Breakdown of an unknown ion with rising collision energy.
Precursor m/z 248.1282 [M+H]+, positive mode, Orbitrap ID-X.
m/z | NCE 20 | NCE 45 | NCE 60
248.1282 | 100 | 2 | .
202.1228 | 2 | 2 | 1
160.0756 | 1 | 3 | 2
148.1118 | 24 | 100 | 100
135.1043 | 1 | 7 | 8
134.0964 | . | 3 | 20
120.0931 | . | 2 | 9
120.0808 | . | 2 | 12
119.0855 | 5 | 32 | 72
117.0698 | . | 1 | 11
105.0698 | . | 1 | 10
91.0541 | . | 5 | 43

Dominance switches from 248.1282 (C14H18NO3+) to 148.1118 (C10H14N+) across the collision energy range.
- Interpreted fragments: 148.1118 C10H14N+; 134.0964 C9H12N+; 120.0808 C8H10N+; 119.0855 C9H11+; 117.0698 C9H9+
- So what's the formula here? C14H17NO3
- Report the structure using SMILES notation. Cc1cc(C)c(N2CC(C(=O)O)CC2=O)c(C)c1
